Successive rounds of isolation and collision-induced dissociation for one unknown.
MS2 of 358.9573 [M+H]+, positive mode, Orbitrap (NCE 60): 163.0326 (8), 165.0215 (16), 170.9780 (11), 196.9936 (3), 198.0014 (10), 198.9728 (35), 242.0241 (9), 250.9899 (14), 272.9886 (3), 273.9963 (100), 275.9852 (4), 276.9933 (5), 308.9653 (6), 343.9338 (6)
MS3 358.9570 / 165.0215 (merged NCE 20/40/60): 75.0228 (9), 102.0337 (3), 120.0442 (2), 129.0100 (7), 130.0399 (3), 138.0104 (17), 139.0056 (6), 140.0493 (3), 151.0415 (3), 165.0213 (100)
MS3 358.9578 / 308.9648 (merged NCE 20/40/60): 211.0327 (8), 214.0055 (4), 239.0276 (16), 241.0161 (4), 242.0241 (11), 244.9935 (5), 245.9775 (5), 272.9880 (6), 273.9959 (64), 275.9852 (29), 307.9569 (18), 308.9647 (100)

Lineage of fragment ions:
C14H10Cl3N2OS+, minus CH3Cl gives C13H7Cl2N2OS+
Chemical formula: C14H9Cl3N2OS
Molecule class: Organic oxygen compounds > Organooxygen compounds > Ethers
Identify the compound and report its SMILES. CSc1nc2cc(Oc3cccc(Cl)c3Cl)c(Cl)cc2[nH]1
Compound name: Triclabendazole
